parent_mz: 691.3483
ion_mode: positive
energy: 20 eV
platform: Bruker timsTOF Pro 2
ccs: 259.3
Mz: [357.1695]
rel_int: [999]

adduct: [2M+Na]+
formula: C20H22N4O
fragments: 357.1695 C20H22N4NaO+
rdbe: 12
